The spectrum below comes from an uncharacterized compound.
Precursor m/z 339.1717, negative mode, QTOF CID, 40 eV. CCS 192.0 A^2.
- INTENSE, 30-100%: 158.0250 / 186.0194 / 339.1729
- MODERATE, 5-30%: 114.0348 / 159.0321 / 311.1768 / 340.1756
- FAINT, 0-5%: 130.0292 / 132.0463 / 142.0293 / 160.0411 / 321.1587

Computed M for [M-H]-: 339.1717 + 1.0073 = 340.1790
How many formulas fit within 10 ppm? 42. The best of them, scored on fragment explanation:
C20H24N2O3 +0.8 ppm, 88%
C13H24N8OS -1.2 ppm, 88%
C15H25ClN6O +3.3 ppm, 81%
C14H25N6O2P +3.9 ppm, 88%
C13H21FN8O2 +5.4 ppm, 88%
Coverage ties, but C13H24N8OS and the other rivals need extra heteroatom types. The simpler C20H24N2O3 is right (+0.8 ppm; RDBE 10).
Breaking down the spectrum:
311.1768 C19H23N2O2-, loss of carbon monoxide (CO)
186.0194 C10H4NO3-, loss of C10H19N
158.0250 C9H4NO2-, loss of C11H19NO
130.0292 C8H4NO-, loss of C12H19NO2
114.0348 C8H4N-, loss of C12H19NO3
Fragment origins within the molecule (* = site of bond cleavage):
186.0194 *C(=O)c1ccc(-c2ccco2)[nH]c1=O
158.0250 *c1ccc(-c2ccco2)[nH]c1=O
Record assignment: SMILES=c1(=O)[nH]c(-c2ccco2)ccc1C(=O)N1CCC2(CCCCC2)CC1; formula=C20H24N2O3
